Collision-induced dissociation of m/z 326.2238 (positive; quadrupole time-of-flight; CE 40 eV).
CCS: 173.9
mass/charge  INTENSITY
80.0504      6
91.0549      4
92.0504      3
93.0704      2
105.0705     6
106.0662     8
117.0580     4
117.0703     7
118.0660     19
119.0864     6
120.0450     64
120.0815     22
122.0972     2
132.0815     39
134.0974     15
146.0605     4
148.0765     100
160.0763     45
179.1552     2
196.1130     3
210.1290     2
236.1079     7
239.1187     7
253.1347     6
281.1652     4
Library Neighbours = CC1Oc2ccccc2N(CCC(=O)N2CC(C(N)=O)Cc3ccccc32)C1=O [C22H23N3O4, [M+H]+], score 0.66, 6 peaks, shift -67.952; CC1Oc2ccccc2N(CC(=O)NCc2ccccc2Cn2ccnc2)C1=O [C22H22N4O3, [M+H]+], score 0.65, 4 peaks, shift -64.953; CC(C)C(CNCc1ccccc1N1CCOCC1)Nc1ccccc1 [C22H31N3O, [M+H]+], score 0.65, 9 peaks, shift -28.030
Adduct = [M+H]+
Neutral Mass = 325.2154
Formula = C20H27N3O
Fragments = 160.0763 C10H10NO+; 148.0765 C9H10NO+; 120.0450 C7H6NO+
Groups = amide; tertiary amine; benzene ring
Smiles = O=C(NCCc1cccc(CN(C)C)c1)c1cc[nH]c1C1CCC1
